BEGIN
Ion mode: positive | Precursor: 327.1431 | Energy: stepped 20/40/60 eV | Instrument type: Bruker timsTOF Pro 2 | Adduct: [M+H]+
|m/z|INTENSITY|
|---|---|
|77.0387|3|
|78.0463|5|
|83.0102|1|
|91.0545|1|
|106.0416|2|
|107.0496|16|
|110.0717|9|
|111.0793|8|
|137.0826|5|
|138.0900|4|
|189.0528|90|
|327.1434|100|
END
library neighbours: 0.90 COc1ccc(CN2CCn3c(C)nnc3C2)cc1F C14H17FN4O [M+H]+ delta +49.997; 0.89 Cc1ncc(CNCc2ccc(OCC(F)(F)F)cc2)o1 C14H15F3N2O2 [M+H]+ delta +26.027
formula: C15H17F3N4O
diagnostic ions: 107.0496 = hydroxybenzyl; 77.0387 = phenyl
smiles: Cc1nnc2n1CCN(Cc1ccc(OCC(F)(F)F)cc1)C2
